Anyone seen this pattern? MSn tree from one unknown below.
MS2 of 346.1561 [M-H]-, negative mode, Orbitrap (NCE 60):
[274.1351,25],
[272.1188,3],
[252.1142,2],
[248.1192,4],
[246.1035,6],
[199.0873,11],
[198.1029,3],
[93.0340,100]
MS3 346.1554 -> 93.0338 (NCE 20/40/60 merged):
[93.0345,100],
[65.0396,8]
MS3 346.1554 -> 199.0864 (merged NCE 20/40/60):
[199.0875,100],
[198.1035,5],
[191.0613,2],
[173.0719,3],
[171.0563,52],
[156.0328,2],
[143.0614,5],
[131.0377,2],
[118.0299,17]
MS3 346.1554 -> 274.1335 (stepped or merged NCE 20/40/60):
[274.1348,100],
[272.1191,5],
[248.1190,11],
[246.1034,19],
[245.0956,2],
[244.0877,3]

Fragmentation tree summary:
C21H20N3O2- -(C15H15N3O)-> C6H5O-
C21H20N3O2- -(C3H4O2)-> C18H16N3-
1. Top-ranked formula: C21H21N3O2
2. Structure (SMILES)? CC(Oc1ccccc1)C(=O)Nc1cccc(-c2cnc3n2CCC3)c1
